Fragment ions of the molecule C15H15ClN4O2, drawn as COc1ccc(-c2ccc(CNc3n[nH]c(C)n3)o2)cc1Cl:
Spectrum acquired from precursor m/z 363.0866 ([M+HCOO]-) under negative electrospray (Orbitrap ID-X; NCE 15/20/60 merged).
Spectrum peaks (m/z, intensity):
30-100%: 44.9977; 317.0801 [C15H14ClN4O2-]. 5-30%: 96.0435 [C3H4N4-].
